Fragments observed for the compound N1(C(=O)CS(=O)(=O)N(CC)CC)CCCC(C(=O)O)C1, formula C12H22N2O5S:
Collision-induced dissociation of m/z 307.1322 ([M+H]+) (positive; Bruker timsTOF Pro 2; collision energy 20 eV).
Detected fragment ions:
[74.0976:11 = C4H12N+,112.0768:4 = C6H10NO+,128.0714:4 = C6H10NO2+,142.0874:3 = C7H12NO2+,152.0716:21 = C8H10NO2+,170.0820:6 = C8H12NO3+,192.0332:5 = C6H10NO4S+,206.0489:9 = C7H12NO4S+,216.0333:11 = C8H10NO4S+,234.0436:100 = C8H12NO5S+,289.1216:3 = C12H21N2O4S+,307.1333:15 = C12H23N2O5S+]
